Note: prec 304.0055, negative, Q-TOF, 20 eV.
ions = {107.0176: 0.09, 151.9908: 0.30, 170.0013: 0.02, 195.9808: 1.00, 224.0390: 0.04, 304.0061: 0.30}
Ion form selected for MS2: [M-H]-. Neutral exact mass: 305.0125. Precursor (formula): C11H11ClNO5S-. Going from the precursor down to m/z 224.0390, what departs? CHClO2. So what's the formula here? C11H12ClNO5S. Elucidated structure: CC(C(=O)Nc1cc(Cl)cc(C(=O)O)c1)S(C)(=O)=O.
